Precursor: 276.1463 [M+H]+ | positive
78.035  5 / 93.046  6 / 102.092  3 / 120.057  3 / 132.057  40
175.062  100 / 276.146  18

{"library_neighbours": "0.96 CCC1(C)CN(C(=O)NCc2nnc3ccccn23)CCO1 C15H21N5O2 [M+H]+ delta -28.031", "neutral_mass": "275.1382", "candidate_formulas": "C10H18FN5O3 (-1.3 ppm), C13H17N5O2 (+2.9 ppm), C10H21ClF3N3 (+5.1 ppm); 12 CHNOPSFCl formulas within 10 ppm", "formula": "C13H17N5O2", "smiles": "CC1COCCN1C(=O)NCc1nnc2ccccn12", "instrument": "Bruker timsTOF Pro 2", "collision_energy": "stepped 20/40/60 eV", "ccs": "166.3"}
